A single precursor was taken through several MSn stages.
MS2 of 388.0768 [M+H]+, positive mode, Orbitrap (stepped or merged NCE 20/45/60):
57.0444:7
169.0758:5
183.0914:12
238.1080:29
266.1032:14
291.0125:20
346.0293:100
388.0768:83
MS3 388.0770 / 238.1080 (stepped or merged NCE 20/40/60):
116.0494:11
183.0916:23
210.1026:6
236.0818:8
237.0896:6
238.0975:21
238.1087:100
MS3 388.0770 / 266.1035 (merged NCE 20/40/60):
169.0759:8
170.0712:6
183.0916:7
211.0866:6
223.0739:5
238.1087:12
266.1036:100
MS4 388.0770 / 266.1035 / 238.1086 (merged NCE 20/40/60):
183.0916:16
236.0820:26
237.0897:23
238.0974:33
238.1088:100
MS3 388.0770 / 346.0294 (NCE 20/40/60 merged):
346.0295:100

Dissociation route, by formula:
C17H19BrN5O+, minus C4H7BrO gives C13H12N5+
C17H19BrN5O+, minus C3H7Br gives C14H12N5O+, minus CO gives C13H12N5+
C17H19BrN5O+, minus C3H6 gives C14H13BrN5O+
FORMULA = C17H18BrN5O
SMILES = Cc1nc(-c2cn3c(n2)-c2ccc(Br)cc2OCC3)n(C(C)C)n1
